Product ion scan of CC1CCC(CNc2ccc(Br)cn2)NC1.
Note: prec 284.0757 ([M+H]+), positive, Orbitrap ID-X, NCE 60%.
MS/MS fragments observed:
above 30% of base peak | 112.1117	44.0493	95.0852	69.0695	67.0538	56.0492	55.0539
5-30% | 172.9709	70.0648	184.9709	93.0695	41.0384	84.0804	83.0851
below 5% | 110.0962	58.0648	94.0522	98.0961
